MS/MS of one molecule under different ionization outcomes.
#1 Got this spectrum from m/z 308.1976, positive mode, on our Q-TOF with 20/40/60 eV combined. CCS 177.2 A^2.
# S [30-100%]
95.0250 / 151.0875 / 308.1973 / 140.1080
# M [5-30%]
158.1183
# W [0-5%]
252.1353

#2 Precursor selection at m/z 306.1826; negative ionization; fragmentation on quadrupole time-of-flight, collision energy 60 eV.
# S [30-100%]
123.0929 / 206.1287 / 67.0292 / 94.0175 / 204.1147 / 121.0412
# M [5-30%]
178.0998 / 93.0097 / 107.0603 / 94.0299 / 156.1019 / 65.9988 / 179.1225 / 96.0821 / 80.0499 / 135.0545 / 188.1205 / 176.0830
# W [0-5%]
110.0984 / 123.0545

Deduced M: 307.1903 from 308.1976 as [M+H]+, 307.1899 from 306.1826 as [M-H]-.
- So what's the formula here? C16H25N3O3
- What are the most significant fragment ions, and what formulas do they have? from the [M-H]- precursor, 206.1287 C11H16N3O-, 204.1147 C11H14N3O-, 123.0929 C7H11N2-, 94.0175 C4H2N2O-, 67.0292 C3H3N2-
- Resolved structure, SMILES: CC(C)(C)n1cc(C(=O)N2CCCCC2CCC(=O)O)cn1
